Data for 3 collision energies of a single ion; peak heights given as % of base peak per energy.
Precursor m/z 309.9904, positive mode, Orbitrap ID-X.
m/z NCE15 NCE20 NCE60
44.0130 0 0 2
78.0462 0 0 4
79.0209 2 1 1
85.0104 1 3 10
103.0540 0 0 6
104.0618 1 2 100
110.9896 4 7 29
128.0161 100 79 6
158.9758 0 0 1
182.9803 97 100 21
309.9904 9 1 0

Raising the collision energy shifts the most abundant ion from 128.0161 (C5H6NOS+) to 104.0618 (C8H8+).
Question: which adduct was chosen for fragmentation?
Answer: [M+H]+
Question: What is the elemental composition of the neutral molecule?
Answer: C13H12BrNOS
Question: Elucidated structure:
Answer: CC(NC(=O)c1cccs1)c1ccc(Br)cc1
